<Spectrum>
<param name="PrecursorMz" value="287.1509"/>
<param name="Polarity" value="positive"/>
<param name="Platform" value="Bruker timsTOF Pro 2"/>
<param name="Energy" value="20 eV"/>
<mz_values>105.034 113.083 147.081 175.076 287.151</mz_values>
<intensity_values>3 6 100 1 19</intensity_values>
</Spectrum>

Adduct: [M+H]+. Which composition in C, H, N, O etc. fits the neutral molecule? C15H18N4O2. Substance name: 2-phenyl-N-[2-(1H-1,2,4-triazol-5-yl)ethyl]oxolane-2-carboxamide. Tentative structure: O=C(NCCc1ncn[nH]1)C1(c2ccccc2)CCCO1.
